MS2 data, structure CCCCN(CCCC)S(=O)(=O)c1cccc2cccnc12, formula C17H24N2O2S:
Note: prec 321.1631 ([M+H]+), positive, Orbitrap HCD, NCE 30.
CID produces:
strong (>30%): 321.1629 265.1001 233.0741 128.1432 86.0962
medium (5-30%): 210.0219
